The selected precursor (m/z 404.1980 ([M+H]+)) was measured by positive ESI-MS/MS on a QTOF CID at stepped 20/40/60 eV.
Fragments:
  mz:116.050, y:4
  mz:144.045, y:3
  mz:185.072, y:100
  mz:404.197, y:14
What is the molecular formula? C24H25N3O3. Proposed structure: COC(=O)C1(c2ccccc2)CCN(C(=O)c2cn(-c3ccccc3)nc2C)CC1.
